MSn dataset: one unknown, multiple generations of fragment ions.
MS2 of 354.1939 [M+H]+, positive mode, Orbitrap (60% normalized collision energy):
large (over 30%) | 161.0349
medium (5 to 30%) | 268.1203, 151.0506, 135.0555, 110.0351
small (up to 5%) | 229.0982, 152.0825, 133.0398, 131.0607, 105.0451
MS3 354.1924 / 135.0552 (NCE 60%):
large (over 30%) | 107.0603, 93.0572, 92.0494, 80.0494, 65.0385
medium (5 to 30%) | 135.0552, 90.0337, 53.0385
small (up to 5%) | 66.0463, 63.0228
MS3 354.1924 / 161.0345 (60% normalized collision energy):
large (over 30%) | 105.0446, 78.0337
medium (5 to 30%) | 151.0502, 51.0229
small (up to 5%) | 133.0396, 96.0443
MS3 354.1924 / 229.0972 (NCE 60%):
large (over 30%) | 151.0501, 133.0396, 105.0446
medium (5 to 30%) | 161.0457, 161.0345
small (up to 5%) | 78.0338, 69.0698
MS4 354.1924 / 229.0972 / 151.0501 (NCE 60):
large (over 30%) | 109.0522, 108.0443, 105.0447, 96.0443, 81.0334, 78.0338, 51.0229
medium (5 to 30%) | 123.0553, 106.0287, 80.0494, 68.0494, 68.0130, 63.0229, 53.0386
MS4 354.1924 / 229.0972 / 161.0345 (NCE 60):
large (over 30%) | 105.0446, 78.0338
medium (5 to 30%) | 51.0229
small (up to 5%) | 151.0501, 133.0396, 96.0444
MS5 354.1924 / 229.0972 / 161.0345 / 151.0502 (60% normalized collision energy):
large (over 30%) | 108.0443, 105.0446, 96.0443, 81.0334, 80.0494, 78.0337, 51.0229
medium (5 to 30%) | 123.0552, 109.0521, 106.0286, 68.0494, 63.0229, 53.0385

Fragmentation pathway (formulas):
C19H24N5O2+, minus C12H17N3O gives C7H7N2O+
C19H24N5O2+, minus C11H19N3 gives C8H5N2O2+
C19H24N5O2+, minus C6H11N3 gives C13H13N2O2+, minus C5H8 gives C8H5N2O2+
Neutral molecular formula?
C19H23N5O2
What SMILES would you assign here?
CC(C)c1cc(NC(=O)c2ccc3c(c2)[nH]c(=O)n3C2CCCC2)n[nH]1
